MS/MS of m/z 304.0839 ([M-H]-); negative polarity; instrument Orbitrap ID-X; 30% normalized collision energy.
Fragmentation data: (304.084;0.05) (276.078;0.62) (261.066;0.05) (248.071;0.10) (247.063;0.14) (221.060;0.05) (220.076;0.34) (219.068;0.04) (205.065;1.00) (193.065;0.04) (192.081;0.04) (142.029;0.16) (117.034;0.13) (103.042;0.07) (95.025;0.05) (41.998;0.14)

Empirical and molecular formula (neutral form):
C16H11N5O2
SMILES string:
O=C(Nc1cccc(-c2nn[nH]n2)c1)c1cc2ccccc2o1
What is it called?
N-[3-(1H-1,2,3,4-tetrazol-5-yl)phenyl]-1-benzofuran-2-carboxamide
